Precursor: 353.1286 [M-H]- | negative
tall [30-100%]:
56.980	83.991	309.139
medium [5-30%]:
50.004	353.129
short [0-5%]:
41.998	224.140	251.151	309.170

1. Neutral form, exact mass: 354.1362
2. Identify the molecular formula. C15H22N4O4S
3. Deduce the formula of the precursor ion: C15H21N4O4S-
4. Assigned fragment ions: 309.139 C14H21N4O2S-; 83.991 C3H2NS-; 50.004 C3N-
5. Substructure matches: carboxylic acid, amide, urea, piperidine, thiazole
6. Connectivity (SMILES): CC(NC(=O)C1CCN(C(=O)N(C)C)CC1)c1ncc(C(=O)O)s1
7. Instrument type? Orbitrap ID-X, MSn scans merged into one pseudo-MS2
8. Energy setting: stepped or merged NCE 15/20/40/60
